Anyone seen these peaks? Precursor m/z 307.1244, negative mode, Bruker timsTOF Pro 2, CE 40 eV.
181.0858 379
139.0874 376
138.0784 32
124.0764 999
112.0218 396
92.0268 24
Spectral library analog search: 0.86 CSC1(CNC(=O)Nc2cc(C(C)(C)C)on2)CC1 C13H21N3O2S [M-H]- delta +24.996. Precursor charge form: [M-H]-. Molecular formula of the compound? C14H20N4O2S. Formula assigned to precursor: C14H19N4O2S-. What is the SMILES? N(C(=O)NCc1nc(C)c(C)s1)c1cc(C(C)(C)C)on1.
